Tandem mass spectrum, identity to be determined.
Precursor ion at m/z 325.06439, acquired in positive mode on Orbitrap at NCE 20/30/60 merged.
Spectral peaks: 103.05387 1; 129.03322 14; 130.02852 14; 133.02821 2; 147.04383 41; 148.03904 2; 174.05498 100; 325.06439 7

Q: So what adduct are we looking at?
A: [M+H]+
Q: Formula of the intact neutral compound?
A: C17H12N2O3S
Q: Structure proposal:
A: O=C1c2ccccc2C(=O)N1CCSc1nc2ccccc2o1
